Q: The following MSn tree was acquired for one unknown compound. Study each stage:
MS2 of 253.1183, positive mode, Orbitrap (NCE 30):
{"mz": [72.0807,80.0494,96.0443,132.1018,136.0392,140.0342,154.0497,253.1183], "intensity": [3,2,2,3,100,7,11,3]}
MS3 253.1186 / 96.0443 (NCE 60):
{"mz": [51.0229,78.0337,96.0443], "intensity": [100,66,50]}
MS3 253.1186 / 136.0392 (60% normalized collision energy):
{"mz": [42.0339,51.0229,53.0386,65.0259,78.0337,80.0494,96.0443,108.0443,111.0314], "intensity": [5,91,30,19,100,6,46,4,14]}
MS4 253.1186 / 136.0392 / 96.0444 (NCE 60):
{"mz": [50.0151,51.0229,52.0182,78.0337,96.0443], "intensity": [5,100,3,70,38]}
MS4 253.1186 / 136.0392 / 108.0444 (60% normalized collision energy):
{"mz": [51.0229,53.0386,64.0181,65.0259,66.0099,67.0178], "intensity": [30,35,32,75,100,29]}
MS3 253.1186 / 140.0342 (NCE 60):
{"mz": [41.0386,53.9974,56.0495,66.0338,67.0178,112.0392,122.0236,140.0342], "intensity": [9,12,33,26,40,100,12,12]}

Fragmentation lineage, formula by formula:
C12H17N2O4+, minus C7H11NO3 gives C5H6NO+
C12H17N2O4+, minus C5H11NO2 gives C7H6NO2+, minus C2O gives C5H6NO+
C12H17N2O4+, minus C5H11NO2 gives C7H6NO2+, minus CO gives C6H6NO+
adduct	[M+H]+
formula	C12H16N2O4
smiles	CCCN(CC(=O)O)C(=O)c1cccnc1OC
